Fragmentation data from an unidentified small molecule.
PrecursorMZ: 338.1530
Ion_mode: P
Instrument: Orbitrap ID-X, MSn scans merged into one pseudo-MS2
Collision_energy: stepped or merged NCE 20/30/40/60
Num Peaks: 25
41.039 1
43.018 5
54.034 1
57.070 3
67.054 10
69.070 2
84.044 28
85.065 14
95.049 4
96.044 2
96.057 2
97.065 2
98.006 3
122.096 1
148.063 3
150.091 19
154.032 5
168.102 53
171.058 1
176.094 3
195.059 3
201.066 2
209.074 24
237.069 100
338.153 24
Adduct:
[M+H]+
Q: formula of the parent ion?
C16H24N3O3S+
Which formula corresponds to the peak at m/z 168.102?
C9H14NO2+
Which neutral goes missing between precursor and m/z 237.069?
C5H11NO
What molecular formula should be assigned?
C16H23N3O3S
Substructures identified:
amide; thioether; pyrimidine
Elucidated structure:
CC(C)c1cc(=O)n2c(n1)SCC2CC(=O)NCC1CCCO1
